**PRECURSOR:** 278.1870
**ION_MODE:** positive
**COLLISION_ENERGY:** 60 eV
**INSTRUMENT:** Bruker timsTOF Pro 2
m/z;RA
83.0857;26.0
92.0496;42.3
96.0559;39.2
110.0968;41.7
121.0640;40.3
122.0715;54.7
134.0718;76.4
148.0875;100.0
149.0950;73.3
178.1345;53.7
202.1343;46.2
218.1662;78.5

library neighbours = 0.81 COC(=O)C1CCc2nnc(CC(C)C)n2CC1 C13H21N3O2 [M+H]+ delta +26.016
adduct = [M+H]+
neutral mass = 277.1790
candidate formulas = C15H23N3O2 (+2.5 ppm), C10H24ClN7 (+5.6 ppm), C12H27N3O2S (-9.6 ppm); 8 CHNOPSFCl formulas within 10 ppm
formula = C15H23N3O2
smiles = COC(=O)C1CCc2nnc(CC3CCCC3)n2CC1
